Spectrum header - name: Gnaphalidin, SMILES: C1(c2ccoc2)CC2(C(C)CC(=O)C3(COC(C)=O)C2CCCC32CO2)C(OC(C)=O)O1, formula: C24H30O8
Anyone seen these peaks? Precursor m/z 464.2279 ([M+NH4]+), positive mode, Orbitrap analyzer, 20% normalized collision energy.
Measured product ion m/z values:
mz,intensity,formula
145.0649,10,C10H9O+
163.0755,21,C10H11O2+
253.1586,8,C18H21O+
263.1430,9,
269.1538,9,C18H21O2+
279.1385,9,C19H19O2+
281.1540,28,C19H21O2+
297.1488,84,C19H21O3+
299.1648,18,C19H23O3+
309.1487,29,C20H21O3+
315.1594,9,C19H23O4+
327.1592,100,C20H23O4+
